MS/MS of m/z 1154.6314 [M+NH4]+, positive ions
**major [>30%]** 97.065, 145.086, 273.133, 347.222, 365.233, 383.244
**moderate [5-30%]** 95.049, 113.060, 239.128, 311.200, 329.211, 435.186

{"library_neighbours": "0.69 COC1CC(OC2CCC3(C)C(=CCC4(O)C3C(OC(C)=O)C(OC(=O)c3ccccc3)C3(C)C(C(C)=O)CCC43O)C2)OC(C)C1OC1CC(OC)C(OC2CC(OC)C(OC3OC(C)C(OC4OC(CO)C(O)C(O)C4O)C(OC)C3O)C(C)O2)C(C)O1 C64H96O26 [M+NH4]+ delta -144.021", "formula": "C55H92O24", "np_class": "Terpenoids / Steroids", "smiles": "COC1CC(OC2CCC3(C)C(=CCC4(O)C3C(O)C(O)C3(C)C(C(C)O)CCC43O)C2)OC(C)C1OC1CC(OC)C(OC2CC(OC)C(OC3OC(C)C(OC4OC(CO)C(O)C(O)C4O)C(OC)C3O)C(C)O2)C(C)O1", "instrument": "Orbitrap ID-X", "collision_energy": "NCE 15/20/60 merged"}
